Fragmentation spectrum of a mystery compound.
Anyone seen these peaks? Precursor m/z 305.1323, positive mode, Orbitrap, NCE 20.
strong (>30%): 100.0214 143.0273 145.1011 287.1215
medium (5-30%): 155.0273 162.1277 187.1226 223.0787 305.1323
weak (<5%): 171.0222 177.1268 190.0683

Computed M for [M+H]+: 305.1323 - 1.0073 = 304.1250
Formula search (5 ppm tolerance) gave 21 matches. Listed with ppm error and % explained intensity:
C7H22FN6O2PS +1.2 ppm, 83%
C16H20N2O2S +1.6 ppm, 100%
C13H21FN2O3S -2.2 ppm, 78%
C11H21ClN6S +4.4 ppm, 56%
Top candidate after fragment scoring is C16H20N2O2S at +1.6 ppm with RDBE 8.
Fragment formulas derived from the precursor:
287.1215 C16H19N2OS+, loss of water (H2O)
187.1226 C12H15N2+, loss of C4H6O2S
162.1277 C11H16N+, loss of C5H5NO2S
155.0273 C6H7N2OS+, loss of C10H14O
145.1011 C11H13+, loss of C5H8N2O2S
143.0273 C5H7N2OS+, loss of C11H14O
100.0214 C4H6NS+, loss of C12H15NO2
Structural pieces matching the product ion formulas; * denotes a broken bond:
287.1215 *C(C)(CCc1ccccc1)CNC(=O)Nc1cccs1
162.1277 *NCC(*)(C)CCc1ccccc1
155.0273 *CNC(=O)Nc1cccs1
145.1011 *CC(*)(C)CCc1ccccc1
In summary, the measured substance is N(C(=O)NCC(C)(O)CCc1ccccc1)c1cccs1, of composition C16H20N2O2S.
